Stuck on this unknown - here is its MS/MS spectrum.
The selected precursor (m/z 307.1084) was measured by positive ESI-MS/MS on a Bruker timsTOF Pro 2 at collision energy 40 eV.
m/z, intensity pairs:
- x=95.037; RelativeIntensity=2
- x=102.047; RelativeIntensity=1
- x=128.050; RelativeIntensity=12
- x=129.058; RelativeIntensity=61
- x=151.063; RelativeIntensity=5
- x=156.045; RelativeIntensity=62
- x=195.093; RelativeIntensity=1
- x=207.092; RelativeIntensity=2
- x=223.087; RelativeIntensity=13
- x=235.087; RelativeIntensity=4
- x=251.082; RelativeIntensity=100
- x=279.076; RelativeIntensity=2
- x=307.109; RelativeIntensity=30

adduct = [M+H]+
formula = C18H14N2O3
smiles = O=C(Nc1ccc2c(c1)OCCO2)c1ccc2ncccc2c1
name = N-(2,3-dihydro-1,4-benzodioxin-6-yl)quinoline-6-carboxamide
